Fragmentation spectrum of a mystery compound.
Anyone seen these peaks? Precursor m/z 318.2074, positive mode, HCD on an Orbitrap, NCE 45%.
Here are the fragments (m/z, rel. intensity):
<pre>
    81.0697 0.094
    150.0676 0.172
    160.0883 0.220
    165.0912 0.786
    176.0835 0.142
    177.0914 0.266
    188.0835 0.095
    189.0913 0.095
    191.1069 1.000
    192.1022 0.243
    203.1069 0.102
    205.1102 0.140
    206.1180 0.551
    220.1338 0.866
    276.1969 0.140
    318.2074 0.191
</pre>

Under [M+H]+, neutral M equals 318.2074 - 1.0073 = 317.2001 Da.
5 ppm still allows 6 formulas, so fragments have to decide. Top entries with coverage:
C16H28FNO4 -0.4 ppm, 5%
C12H27N7OS +1.1 ppm, 76%
C19H27NO3 +3.2 ppm, 100%
C9H25F2N7O3 +4.5 ppm, 20%
Of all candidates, C19H27NO3 explains the product ions best (+3.2 ppm, RDBE 7).
Fragment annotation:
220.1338 C13H18NO2+, loss of C6H10O
206.1180 C12H16NO2+, loss of C7H12O
192.1022 C11H14NO2+, loss of C8H14O
191.1069 C12H15O2+, loss of C7H13NO
177.0914 C11H13O2+, loss of C8H15NO
165.0912 C10H13O2+, loss of C9H15NO
160.0883 C11H12O+, loss of C8H16NO2
With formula C19H27NO3, the structure that explains the spectrum is COc1cc2c(cc1OC)C1CC(=O)C(CC(C)C)CN1CC2.
What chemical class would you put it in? Organoheterocyclic compounds > Tetrahydroisoquinolines
